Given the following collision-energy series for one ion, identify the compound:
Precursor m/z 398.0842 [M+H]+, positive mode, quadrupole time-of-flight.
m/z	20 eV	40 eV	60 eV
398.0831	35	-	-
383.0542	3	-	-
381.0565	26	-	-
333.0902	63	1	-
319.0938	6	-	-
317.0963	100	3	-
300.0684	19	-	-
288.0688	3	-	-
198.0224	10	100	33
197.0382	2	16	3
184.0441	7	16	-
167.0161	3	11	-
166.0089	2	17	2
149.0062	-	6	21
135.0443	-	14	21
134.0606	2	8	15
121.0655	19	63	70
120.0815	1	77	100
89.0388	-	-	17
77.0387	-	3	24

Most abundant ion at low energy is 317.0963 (C16H17N2O3S+); at high energy it is 120.0815 (C8H10N+).
Top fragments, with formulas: 381.0565 C16H17N2O5S2+, 317.0963 C16H17N2O3S+, 198.0224 C8H8NO3S+, 197.0382 C8H9N2O2S+, 184.0441 C8H10NO2S+, 167.0161 C8H7O2S+, 149.0062 C8H5OS+, 134.0606 C8H8NO+. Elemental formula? C16H19N3O5S2. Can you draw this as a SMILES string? Cc1cc(CNC(=O)c2ccc(S(N)(=O)=O)c(C)c2)ccc1S(N)(=O)=O. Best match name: 3-methyl-N-[(3-methyl-4-sulfamoylphenyl)methyl]-4-sulfamoylbenzamide.
